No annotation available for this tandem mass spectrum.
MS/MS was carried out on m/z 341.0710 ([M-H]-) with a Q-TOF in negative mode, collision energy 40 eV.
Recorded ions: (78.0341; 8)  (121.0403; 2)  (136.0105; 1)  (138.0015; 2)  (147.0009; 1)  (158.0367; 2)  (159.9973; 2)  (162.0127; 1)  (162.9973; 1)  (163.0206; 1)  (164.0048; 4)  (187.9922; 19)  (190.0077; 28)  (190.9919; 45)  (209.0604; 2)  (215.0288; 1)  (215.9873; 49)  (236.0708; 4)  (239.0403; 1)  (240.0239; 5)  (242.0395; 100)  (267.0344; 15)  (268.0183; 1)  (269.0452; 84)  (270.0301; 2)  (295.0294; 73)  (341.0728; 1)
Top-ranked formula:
C16H14N4O3S
Annotated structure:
CCOC(=O)Nc1nc2ccc(NC(=O)c3ccncc3)cc2s1
